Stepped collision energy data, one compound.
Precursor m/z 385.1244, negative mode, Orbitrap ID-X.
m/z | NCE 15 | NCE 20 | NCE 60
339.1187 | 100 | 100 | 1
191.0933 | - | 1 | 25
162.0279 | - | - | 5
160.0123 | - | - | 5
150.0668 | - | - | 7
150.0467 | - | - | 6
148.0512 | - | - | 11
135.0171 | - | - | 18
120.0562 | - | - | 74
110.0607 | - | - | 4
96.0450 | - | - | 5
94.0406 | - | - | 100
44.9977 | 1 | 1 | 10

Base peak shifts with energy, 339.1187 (C14H14F3N6O-) first, then 94.0406 (C4H4N3-) at the top of the ramp.
Question: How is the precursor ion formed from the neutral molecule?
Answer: [M+HCOO]-
Question: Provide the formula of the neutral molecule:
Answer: C14H15F3N6O
Question: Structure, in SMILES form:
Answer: O=C(C1CCc2n[nH]nc2C1)N1CCn2c(cnc2C(F)(F)F)C1
